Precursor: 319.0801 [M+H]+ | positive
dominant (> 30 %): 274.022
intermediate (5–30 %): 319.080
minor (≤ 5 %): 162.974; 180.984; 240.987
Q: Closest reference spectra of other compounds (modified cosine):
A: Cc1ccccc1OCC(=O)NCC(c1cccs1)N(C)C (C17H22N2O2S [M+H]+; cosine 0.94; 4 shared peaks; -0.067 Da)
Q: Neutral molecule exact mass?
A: 318.0732
Q: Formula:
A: C16H19BrN2
Q: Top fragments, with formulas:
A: 274.022 C14H13BrN+
Q: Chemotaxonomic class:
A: Organoheterocyclic compounds > Pyridines and derivatives > Pheniramines
Q: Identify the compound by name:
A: Brompheniramine
Q: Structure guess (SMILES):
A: CN(C)CCC(c1ccc(Br)cc1)c1ccccn1
Q: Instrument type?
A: Orbitrap ID-X
Q: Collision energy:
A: 15% (normalized)
